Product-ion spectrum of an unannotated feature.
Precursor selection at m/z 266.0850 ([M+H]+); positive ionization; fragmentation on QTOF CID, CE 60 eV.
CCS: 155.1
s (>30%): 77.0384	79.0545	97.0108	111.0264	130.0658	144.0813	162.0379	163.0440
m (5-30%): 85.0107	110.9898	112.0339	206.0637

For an [M+H]+ ion, the uncharged species has mass 266.0850 - 1.0073 = 265.0777 Da.
Elemental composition C13H15NO3S (+1.7 ppm, RDBE 7), picked from 20 formulas within 10 ppm.
Diagnostic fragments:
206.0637 C11H12NOS+, loss of C2H4O2
162.0379 C9H8NS+, loss of C4H8O3
Cleaved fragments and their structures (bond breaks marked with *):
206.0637 *C(C)(C)c1nc(-c2ccco2)sc1C
With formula C13H15NO3S, the structure that explains the spectrum is COC(=O)C(C)(C)c1nc(-c2ccco2)sc1C.
